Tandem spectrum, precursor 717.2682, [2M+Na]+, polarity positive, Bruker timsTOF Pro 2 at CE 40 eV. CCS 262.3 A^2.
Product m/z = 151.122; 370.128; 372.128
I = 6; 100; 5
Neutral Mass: 347.1401
Formula: C18H22ClN3O2
Fragments: 151.122 C7H16N2Na+
Groups: amide, tertiary amine, benzene ring, aryl chloride
Smiles: C1CCC(N(C)C)C1NC(=O)Cc1coc(-c2ccc(Cl)cc2)n1
